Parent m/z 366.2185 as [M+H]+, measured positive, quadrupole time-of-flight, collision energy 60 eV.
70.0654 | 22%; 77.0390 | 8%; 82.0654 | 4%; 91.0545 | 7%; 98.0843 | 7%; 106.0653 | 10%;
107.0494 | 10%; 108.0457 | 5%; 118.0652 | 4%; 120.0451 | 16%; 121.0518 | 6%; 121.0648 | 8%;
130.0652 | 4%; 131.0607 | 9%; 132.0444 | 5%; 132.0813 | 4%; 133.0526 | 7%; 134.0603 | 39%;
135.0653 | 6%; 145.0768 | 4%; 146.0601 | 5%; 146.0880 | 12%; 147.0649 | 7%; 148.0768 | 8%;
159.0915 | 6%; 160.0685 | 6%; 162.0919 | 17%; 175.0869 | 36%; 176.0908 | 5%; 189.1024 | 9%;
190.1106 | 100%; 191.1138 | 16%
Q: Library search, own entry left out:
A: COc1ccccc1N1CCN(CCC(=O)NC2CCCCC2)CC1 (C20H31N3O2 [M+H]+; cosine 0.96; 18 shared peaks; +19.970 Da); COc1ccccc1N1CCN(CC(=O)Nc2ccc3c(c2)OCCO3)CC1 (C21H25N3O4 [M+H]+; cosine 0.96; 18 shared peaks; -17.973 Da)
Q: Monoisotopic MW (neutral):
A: 365.2103
Q: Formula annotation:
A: C22H27N3O2
Q: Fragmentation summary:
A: 190.1106 C11H14N2O+, 175.0869 C10H11N2O+, 162.0919 C10H12NO+, 134.0603 C8H8NO+, 120.0451 C7H6NO+, 107.0494 C7H7O+, 106.0653 C7H8N+, 70.0654 C4H8N+
Q: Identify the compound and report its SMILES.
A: c12ccccc1CCN(C(=O)CN1CCN(c3ccccc3OC)CC1)C2
